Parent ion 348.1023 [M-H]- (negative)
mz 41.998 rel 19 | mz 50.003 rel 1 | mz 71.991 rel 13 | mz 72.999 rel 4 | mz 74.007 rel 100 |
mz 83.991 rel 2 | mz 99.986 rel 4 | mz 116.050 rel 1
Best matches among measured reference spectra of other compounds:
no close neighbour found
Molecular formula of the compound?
C16H19N3O4S
Elemental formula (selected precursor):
C16H18N3O4S-
List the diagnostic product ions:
41.998 = cyanate
Which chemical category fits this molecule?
Lactams / Beta lactams
To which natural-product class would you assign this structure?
Amino acids and Peptides / β-lactams
Molecular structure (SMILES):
CC1(C)SC2C(NC(=O)C(N)c3ccccc3)C(=O)N2C1C(=O)O
Compound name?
Ampicillin
MS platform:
Orbitrap ID-X
Collision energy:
60% (normalized)
